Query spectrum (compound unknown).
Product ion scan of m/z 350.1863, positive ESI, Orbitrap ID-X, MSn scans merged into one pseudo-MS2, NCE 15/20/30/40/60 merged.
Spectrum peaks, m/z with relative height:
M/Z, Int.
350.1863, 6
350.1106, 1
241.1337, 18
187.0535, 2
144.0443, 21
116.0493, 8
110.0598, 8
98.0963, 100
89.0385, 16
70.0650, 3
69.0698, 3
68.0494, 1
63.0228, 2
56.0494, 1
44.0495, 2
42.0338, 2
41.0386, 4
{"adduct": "[M+H]+", "fragments": "241.1337 C15H17N2O+; 144.0443 C9H6NO+; 116.0493 C8H6N+; 110.0598 C6H8NO+; 98.0963 C6H12N+", "formula": "C21H23N3O2", "smiles": "Cc1cc(OCC2CCN(C(=O)c3cc4ccccc4[nH]3)CC2)ccn1"}
